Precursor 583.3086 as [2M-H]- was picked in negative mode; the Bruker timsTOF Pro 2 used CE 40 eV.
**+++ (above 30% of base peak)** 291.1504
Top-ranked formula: C16H21FN2O2.
